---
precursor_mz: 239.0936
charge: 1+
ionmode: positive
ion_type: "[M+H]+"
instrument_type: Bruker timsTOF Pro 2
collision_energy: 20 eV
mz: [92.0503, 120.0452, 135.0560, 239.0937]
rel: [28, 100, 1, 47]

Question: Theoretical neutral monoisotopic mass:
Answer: 238.0855
Question: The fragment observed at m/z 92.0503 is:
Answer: C6H6N+
Question: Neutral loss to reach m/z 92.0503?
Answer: C7H5N3O
Question: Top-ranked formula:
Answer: C13H10N4O
Question: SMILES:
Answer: Cc1ncccc1-c1nc(-c2ccccn2)no1
Question: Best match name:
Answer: 2-methyl-3-[3-(pyridin-2-yl)-1,2,4-oxadiazol-5-yl]pyridine
